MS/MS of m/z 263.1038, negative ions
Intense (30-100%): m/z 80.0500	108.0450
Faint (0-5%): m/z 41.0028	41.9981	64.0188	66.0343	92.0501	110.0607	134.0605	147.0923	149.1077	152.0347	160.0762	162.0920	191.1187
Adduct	[M-H]-
Neutral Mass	264.1110
Formula	C13H16N2O4
Fragments	108.0450 C6H6NO-, 80.0500 C5H6N-
Rdbe	7
Name	1-(1-methyl-2-oxo-1,2-dihydropyridine-4-carbonyl)piperidine-2-carboxylic acid
Smiles	Cn1ccc(C(=O)N2CCCCC2C(=O)O)cc1=O
Instrument	Orbitrap ID-X
Collision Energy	NCE 60
